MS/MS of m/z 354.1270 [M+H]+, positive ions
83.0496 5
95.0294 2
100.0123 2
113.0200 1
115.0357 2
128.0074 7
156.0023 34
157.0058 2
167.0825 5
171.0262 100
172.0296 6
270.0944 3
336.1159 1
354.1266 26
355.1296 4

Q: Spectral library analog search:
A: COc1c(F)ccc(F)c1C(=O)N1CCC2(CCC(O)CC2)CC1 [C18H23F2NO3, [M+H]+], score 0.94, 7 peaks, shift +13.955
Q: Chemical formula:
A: C16H17F2N3O4
Q: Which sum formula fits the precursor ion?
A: C16H18F2N3O4+
Q: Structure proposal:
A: Cc1noc(C2OCCC2CNC(=O)c2c(F)ccc(F)c2OC)n1
Q: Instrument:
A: Bruker timsTOF Pro 2
Q: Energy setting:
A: stepped 20/40/60 eV
Q: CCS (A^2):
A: 173.9
